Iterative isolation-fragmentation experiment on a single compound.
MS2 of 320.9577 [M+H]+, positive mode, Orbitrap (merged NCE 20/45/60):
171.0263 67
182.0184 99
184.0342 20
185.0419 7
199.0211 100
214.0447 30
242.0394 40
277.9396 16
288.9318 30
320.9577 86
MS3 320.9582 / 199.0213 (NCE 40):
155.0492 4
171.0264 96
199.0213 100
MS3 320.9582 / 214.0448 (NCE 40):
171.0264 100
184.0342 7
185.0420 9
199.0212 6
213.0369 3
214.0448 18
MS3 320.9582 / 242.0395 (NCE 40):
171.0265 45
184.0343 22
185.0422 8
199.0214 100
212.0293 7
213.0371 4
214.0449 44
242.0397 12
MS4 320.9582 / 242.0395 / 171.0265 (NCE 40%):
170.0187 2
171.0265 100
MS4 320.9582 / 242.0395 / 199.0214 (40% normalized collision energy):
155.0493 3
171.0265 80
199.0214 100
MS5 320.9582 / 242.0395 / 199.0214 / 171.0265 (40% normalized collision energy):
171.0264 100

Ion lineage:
C14H10BrO2S+, minus C2H3BrO gives C12H7OS+
C14H10BrO2S+, minus CBrO gives C13H10OS+
C14H10BrO2S+, minus Br gives C14H10O2S+, minus C2H3O gives C12H7OS+, minus CO gives C11H7S+
Neutral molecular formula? C14H9BrO2S
Which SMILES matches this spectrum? COc1cc2ccccc2c(=O)c2cc(Br)sc12
